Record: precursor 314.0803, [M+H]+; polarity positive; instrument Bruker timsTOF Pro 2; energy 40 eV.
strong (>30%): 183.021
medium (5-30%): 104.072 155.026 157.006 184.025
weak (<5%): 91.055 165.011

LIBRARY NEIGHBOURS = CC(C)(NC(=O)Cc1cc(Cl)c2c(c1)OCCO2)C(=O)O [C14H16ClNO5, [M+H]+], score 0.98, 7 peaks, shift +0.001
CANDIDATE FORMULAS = C11H21FNO2PS2 (-1.6 ppm), C11H13FN5O3P (-3.1 ppm), C14H16ClNO5 (+4.2 ppm); 59 CHNOPSFCl formulas within 10 ppm
FORMULA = C14H16ClNO5
FRAGMENTS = 183.021 C9H8ClO2+, 165.011 C9H6ClO+, 157.006 C7H6ClO2+, 155.026 C8H8ClO+, 104.072 C4H10NO2+, 91.055 C7H7+
GROUPS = carboxylic acid, amide, benzene ring, aryl chloride
SMILES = CCN(CC(=O)O)C(=O)Cc1cc(Cl)c2c(c1)OCCO2
